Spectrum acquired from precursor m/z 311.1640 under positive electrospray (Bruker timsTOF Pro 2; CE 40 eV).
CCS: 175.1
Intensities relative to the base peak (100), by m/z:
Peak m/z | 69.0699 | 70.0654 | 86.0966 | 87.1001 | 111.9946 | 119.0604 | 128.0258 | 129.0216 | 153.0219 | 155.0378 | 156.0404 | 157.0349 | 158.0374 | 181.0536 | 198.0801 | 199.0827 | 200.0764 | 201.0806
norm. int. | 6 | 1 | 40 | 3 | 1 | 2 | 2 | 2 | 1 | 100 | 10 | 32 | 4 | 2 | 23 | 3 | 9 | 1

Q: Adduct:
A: [M+H]+
Q: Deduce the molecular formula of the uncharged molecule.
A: C15H23ClN4O
Q: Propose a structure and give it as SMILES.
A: CCC(C)C(N)C(=O)N1CCN(c2ncccc2Cl)CC1
